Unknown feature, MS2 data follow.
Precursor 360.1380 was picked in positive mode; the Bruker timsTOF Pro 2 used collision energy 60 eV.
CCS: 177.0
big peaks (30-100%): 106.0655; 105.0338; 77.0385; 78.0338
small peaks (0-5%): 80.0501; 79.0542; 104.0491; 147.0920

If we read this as [M+H]+, the neutral should be 360.1380 - 1.0073 = 359.1307 Da.
We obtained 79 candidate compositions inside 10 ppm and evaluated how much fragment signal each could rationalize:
C26H17NO -0.8 ppm, 100%
C18H21N3O3S +1.0 ppm, 100%
C19H14FN7 +3.5 ppm, 100%
C11H15F6N7 +3.9 ppm, 100%
C18H21N3O3S and C26H17NO tie on the fragments. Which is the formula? C18H21N3O3S (+1.0 ppm, RDBE 10).
Diagnostic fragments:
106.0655 C7H8N+, loss of C11H14N2O3S
105.0338 C7H5O+, loss of C11H17N3O2S; benzoyl
80.0501 C5H6N+, loss of C13H16N2O3S
78.0338 C5H4N+, loss of C13H18N2O3S
77.0385 C6H5+, loss of C12H17N3O3S; phenyl
Assign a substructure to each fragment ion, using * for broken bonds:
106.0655 *C(C)c1ccccn1
105.0338 *C(=O)c1ccccc1
80.0501 *c1ccccn1
78.0338 *c1ccccn1
Identified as C1C(S(=O)(=O)N(C)C(C)c2ccccn2)CN1C(=O)c1ccccc1 (molecular formula C18H21N3O3S).
